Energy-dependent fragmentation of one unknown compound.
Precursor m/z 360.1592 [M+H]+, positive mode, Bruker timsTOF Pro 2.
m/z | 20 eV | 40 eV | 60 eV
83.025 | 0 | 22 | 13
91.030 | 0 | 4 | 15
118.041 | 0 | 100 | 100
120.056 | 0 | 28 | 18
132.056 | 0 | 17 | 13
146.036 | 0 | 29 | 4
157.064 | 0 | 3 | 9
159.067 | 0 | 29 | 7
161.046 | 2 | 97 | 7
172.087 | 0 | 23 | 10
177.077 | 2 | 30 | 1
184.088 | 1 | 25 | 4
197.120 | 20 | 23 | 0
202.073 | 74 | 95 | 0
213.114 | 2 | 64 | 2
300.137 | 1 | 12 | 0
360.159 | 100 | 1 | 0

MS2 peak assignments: 300.137 C14H15FN7+; 213.114 C12H13N4+; 197.120 C9H14FN4+; 184.088 C8H11FN3O+; 177.077 C8H9N4O+; 161.046 C7H5N4O+; 159.067 C8H7N4+; 120.056 C6H6N3+. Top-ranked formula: C16H18FN7O2. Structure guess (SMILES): c1cn2ccnc(C(=O)N(C)CC3CC(F)CN3c3nnc(C)o3)c2n1.
